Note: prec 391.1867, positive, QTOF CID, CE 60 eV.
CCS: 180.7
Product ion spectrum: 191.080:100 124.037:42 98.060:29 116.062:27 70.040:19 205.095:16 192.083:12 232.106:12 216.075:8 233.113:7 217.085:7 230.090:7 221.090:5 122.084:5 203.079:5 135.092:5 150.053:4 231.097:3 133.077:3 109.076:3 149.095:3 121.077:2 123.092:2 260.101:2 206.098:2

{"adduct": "[M+H]+", "neutral_mass": "390.1791", "precursor_ion": "C16H23F4N6O+", "fragments": "232.106 C10H13F3N3+, 205.095 C9H12F3N2+, 116.062 C4H7FN3+, 98.060 C5H8NO+, 70.040 C2H4N3+", "formula": "C16H22F4N6O", "rdbe": "7", "groups": "tertiary amine, morpholine, pyrazole, trifluoromethyl", "smiles": "Cc1nn(CC(F)(F)F)c(C)c1C1COCCN1Cc1ncnn1CCF"}
